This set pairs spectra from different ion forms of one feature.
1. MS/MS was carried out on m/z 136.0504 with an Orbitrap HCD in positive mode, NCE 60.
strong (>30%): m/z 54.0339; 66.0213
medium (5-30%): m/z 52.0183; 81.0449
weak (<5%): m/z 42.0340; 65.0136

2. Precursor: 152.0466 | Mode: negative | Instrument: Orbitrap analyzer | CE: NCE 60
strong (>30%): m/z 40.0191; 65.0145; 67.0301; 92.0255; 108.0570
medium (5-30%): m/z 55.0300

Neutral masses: 153.0537 from 136.0504 as [M+H-H2O]+; 153.0539 from 152.0466 as [M-H]-.
Formula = C6H7N3O2
Fragments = from the [M+H-H2O]+ precursor, 81.0449 C4H5N2+
Name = 5-(methylamino)pyrazine-2-carboxylic acid
Smiles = OC(=O)c1cnc(NC)cn1
